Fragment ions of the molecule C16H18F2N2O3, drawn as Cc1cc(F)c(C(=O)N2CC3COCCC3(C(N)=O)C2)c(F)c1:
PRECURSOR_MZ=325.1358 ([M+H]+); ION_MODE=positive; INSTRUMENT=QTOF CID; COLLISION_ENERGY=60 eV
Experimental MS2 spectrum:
77.039		2 C6H5+
101.020		11
107.029		8 C7H4F+
127.036		42 C7H5F2+
155.031		100 C8H5F2O+
